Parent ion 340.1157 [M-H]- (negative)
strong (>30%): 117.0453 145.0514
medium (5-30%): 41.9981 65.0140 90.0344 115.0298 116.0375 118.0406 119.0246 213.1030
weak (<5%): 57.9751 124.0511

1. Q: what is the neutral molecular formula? C15H15N7O3
2. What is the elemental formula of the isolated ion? C15H14N7O3-
3. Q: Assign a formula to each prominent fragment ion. 145.0514 C7H5N4-; 118.0406 C6H4N3-; 90.0344 C6H4N-; 65.0140 C3HN2-; 41.9981 CNO-
4. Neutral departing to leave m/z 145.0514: C8H9N3O3
5. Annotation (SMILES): Cn1cc(C(=O)NCCn2cc(-c3ccc(C(=O)O)cn3)nn2)cn1
6. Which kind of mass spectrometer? Orbitrap ID-X
7. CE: NCE 60
